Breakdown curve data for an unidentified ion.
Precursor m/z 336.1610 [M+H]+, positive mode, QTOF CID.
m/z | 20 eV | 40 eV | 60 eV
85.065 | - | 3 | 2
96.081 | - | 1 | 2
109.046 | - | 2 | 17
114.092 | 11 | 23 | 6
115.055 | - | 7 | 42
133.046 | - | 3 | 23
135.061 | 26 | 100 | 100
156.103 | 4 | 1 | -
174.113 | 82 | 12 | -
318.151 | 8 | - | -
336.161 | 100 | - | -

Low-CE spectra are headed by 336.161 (C18H23FNO4+); high-CE spectra are headed by 135.061 (C9H8F+).
Which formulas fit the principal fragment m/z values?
174.113 C8H16NO3+; 135.061 C9H8F+; 133.046 C9H6F+; 114.092 C6H12NO+; 109.046 C7H6F+
Formula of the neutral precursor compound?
C18H22FNO4
Suggested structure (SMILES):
O=C(O)CCN(CC1CCCO1)C(=O)C1CCc2cc(F)ccc21
Compound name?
3-[1-(5-fluoro-2,3-dihydro-1H-inden-1-yl)-N-[(oxolan-2-yl)methyl]formamido]propanoic acid
